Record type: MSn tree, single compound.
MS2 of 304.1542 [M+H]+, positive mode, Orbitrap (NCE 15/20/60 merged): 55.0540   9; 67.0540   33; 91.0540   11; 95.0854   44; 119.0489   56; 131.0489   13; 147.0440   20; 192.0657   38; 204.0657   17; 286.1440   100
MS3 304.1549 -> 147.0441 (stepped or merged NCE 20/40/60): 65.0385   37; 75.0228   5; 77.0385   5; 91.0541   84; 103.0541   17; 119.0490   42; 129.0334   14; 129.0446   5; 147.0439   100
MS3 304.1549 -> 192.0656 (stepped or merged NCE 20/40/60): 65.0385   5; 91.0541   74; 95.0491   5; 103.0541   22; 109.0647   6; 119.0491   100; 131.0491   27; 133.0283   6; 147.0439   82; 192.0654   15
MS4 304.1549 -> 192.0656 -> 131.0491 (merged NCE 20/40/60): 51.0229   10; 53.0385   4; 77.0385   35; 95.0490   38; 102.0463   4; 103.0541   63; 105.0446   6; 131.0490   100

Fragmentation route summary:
C17H22NO4+ -(C8H15NO2)-> C9H7O2+
C17H22NO4+ -(C7H12O)-> C10H10NO3+ -(CH3NO2)-> C9H7O+
Formula: C17H21NO4
Smiles: c1cccc2c1CC(C(=O)NCC1(O)CCCCC1)OC2=O
